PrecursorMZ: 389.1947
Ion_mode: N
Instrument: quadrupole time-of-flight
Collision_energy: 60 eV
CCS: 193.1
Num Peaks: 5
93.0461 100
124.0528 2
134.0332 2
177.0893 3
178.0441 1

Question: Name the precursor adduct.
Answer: [M+HCOO]-
Question: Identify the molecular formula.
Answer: C17H24N6O2
Question: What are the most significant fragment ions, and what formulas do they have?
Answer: 93.0461 C5H5N2-
Question: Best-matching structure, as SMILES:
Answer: Cc1ncncc1C(=O)NC1CCCCC1Cc1nn(C)c(=O)n1C
